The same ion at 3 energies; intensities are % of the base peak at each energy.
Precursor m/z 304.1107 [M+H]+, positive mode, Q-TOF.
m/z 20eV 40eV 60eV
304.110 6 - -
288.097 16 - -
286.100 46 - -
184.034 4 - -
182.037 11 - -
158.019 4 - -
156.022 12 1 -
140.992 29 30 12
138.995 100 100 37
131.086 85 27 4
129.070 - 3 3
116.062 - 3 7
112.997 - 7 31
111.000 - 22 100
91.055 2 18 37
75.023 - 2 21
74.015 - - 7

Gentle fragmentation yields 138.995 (C7H4ClO+) as the main ion, while stronger fragmentation makes 111.000 (C6H4Cl+) the main ion.
Question: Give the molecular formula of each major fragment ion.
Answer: 286.100 C17H17ClNO+; 182.037 C9H9ClNO+; 156.022 C7H7ClNO+; 138.995 C7H4ClO+; 131.086 C10H11+; 111.000 C6H4Cl+; 91.055 C7H7+; 75.023 C6H3+
Question: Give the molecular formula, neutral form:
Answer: C17H18ClNO2
Question: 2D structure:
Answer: CC(NC(=O)c1ccccc1Cl)C(O)Cc1ccccc1
